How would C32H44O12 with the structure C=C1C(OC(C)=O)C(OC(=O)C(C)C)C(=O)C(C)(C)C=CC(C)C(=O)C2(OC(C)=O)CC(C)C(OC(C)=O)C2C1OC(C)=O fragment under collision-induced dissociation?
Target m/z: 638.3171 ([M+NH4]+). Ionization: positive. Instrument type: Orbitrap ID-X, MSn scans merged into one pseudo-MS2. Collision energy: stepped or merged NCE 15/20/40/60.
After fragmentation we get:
strong (>30%): 311.165 283.170 265.159 501.249 [C28H37O8+] 293.154 159.080 381.207
medium (5-30%): 343.191 371.186 301.181 329.175 335.151 237.164 441.228 [C26H33O6+] 131.085 325.181
